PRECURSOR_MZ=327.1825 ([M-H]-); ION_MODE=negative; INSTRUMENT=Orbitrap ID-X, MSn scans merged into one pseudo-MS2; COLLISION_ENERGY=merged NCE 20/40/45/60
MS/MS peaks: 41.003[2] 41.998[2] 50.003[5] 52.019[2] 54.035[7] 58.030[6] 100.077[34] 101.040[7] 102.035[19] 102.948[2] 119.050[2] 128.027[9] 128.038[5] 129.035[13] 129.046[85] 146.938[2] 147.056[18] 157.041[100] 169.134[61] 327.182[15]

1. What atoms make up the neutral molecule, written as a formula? C18H24N4O2
2. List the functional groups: amide, benzene ring, piperidine, pyrazole
3. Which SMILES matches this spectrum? CCCNC(=O)C1CCCN(C(=O)Cc2ccc3cn[nH]c3c2)C1
4. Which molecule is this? 1-[2-(1H-indazol-6-yl)acetyl]-N-propylpiperidine-3-carboxamide
